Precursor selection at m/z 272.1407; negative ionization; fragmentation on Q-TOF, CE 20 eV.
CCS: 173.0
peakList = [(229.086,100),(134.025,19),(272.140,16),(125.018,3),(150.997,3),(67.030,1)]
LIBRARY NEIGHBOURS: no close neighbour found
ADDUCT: [M-H]-
FORMULA: C15H19N3O2
FRAGMENTS: 229.086 C12H11N3O2-, 134.025 C7H4NO2-
SMILES: CC(C)Oc1ccc(NC(=O)CCn2cccn2)cc1
NAME: N-[4-(propan-2-yloxy)phenyl]-3-(1H-pyrazol-1-yl)propanamide
